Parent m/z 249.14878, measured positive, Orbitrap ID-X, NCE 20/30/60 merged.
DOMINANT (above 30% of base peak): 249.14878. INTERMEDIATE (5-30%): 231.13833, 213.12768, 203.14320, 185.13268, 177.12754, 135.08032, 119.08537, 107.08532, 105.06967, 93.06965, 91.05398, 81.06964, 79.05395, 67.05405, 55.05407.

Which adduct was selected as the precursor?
[M+H]+
Candidate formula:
C15H20O3
Record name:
Rupestonic acid
Structure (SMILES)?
C=C(C(=O)O)C1CCC(C)C2CC(=O)C(C)=C2C1
